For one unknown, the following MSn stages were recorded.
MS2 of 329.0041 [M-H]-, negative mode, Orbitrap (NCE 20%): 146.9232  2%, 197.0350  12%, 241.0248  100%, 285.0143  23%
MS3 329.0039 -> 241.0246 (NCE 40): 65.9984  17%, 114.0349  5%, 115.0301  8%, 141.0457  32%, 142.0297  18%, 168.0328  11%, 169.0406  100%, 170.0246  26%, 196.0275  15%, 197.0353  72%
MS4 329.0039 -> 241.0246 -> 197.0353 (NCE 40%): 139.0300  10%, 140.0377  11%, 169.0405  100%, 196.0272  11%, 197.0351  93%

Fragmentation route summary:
C14H5N2O8- -(C2O4)-> C12H5N2O4- -(CO2)-> C11H5N2O2-
{"formula": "C14H6N2O8", "np_class": "Alkaloids > Nicotinic acid alkaloids > Pyridine alkaloids", "smiles": "O=C(O)c1cc(C(=O)O)c2c(n1)C(=O)C(=O)c1cc(C(=O)O)[nH]c1-2", "name": "pyrroloquinoline quinone"}
